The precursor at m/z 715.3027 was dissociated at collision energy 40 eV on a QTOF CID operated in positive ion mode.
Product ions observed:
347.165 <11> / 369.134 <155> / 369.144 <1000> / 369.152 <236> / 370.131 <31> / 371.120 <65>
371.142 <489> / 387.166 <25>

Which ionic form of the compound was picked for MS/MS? [2M+Na]+. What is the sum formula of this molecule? C18H23ClN4O. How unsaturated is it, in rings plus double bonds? 9.
